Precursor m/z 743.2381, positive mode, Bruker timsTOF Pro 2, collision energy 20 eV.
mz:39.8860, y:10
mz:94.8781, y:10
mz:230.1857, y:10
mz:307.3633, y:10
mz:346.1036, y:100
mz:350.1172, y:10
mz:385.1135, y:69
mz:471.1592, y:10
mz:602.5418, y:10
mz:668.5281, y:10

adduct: [2M+Na]+
neutral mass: 360.1241
formula: C19H21ClN2O3
